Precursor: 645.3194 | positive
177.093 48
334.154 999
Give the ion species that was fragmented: [2M+Na]+. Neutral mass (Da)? 311.1645. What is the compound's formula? C15H22FN3O3. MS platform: Bruker timsTOF Pro 2. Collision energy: 20 eV. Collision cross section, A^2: 239.6.
